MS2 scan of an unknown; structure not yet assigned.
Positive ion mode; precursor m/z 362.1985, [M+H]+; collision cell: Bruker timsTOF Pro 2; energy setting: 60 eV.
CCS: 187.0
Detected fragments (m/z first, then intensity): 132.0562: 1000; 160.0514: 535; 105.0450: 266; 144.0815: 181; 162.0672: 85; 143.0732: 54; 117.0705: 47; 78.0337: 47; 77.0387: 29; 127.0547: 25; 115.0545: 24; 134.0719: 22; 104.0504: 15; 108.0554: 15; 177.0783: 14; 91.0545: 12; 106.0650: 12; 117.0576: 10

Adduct [M+H]+ -> M = 362.1985 - 1.0073 = 361.1912 Da
10 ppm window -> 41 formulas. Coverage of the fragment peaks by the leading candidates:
C18H24FN5O2 -0.5 ppm, 100%
C19H28N3O2P -1.9 ppm, 100%
C21H23N5O +2.7 ppm, 100%
C18H27N5OS -6.7 ppm, 100%
Rather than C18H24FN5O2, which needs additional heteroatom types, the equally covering C21H23N5O is selected (+2.7 ppm, RDBE 13).
Annotated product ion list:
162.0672 C8H8N3O+, loss of C13H16N2
160.0514 C8H6N3O+, loss of C13H18N2
144.0815 C10H10N+, loss of C11H14N4O
143.0732 C10H9N+, loss of C11H15N4O
132.0562 C7H6N3+, loss of C14H18N2O
Interpreted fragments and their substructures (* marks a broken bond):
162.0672 *C(=O)c1cc2cnn(*)c2nc1C
160.0514 *C(=O)c1cc2cnn(*)c2nc1C
144.0815 *CCc1c[nH]c2ccccc12
143.0732 *CCc1c[nH]c2ccccc12
This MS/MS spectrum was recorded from Cc1nc2c(cnn2C(C)C)cc1C(=O)NCCc1c[nH]c2ccccc12, which has the formula C21H23N5O.
